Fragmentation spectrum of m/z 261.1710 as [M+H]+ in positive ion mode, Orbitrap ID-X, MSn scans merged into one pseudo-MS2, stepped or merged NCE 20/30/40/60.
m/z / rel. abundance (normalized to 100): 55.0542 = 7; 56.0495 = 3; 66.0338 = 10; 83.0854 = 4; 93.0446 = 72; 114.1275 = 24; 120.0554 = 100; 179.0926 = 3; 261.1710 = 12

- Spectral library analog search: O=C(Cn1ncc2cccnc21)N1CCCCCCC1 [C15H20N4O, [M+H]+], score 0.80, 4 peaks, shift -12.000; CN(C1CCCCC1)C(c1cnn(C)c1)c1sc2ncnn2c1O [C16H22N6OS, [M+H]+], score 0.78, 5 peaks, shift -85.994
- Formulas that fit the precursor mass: C14H20N4O (0.0 ppm), C14H28S2 (+1.8 ppm), C11H21FN4O2 (-4.3 ppm)
- Deduce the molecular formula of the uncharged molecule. C14H20N4O
- Translate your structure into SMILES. C1(C(=O)N(C)C2CCCCC2)NCc2ncncc21
